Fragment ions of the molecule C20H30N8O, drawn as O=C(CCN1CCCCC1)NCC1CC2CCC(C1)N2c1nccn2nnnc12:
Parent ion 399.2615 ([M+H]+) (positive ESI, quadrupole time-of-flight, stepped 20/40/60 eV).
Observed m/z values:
(70.0659, 26)
(96.0815, 103)
(98.0970, 1000)
(138.0920, 43)
(371.2563, 219)
(399.2625, 437)
